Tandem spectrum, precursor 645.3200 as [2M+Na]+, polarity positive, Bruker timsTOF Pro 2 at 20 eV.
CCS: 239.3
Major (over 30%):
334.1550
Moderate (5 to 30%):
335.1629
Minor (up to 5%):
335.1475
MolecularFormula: C15H22FN3O3.
